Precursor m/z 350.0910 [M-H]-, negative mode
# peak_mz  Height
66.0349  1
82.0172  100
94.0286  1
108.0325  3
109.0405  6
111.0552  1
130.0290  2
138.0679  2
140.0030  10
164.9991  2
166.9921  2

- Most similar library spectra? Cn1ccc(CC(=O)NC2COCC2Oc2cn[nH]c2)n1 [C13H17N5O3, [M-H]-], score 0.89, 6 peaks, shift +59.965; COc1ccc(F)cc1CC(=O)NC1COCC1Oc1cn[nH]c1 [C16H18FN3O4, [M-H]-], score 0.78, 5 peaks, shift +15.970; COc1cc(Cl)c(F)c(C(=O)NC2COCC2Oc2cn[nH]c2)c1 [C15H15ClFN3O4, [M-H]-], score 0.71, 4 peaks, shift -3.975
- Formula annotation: C16H18ClN3O4
- Looking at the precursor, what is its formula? C16H17ClN3O4-
- Proposed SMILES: COc1cccc(Cl)c1CC(=O)NC1COCC1Oc1cn[nH]c1
- Instrument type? Bruker timsTOF Pro 2
- Energy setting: 60 eV
- Collision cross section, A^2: 174.9
